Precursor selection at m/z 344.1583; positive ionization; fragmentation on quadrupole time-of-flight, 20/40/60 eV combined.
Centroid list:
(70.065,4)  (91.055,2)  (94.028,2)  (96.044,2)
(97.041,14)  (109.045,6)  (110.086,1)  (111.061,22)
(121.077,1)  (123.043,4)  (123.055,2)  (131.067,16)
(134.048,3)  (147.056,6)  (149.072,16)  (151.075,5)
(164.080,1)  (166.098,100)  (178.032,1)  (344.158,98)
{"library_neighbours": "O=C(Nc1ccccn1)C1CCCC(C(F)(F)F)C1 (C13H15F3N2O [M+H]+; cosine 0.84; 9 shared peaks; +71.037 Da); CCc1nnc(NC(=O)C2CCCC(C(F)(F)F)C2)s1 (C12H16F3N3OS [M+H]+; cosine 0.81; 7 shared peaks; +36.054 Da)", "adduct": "[M+H]+", "candidate_formulas": "C16H20F3N3O2 (+0.8 ppm), C14H25N5OS2 (+2.8 ppm), C13H29NO5S2 (+6.7 ppm); 51 CHNOPSFCl formulas within 10 ppm", "formula": "C16H20F3N3O2", "fragments": "131.067 C7H9F2+, 111.061 C7H8F+, 109.045 C7H6F+, 70.065 C4H8N+", "diagnostic_ions": "70.065 = pyrrolinium (proline/pyrrolidine immonium)", "groups": "amide, pyrrolidine, trifluoromethyl", "smiles": "O=C(C1CCCC(C(F)(F)F)C1)N1CCCC1c1ccc(O)nn1"}
